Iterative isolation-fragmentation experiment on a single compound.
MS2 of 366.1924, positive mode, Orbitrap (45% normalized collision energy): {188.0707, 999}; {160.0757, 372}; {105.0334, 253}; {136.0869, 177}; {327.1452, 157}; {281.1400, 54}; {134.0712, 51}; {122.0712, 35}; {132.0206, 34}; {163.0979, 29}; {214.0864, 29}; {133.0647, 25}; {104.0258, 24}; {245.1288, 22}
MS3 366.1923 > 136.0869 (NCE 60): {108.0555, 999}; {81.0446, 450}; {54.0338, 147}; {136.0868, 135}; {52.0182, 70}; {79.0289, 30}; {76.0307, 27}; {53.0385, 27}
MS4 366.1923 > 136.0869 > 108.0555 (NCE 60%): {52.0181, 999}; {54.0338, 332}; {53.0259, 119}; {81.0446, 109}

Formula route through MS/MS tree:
C20H24N5O2+ -(C13H14N2O2)-> C7H10N3+ -(C2H4)-> C5H6N3+
Q: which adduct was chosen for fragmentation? [M+H]+. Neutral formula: C20H23N5O2. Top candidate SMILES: O=C(NC1CC1)c1ccc(C(=O)N2CCCN(c3cccnn3)CC2)cc1.
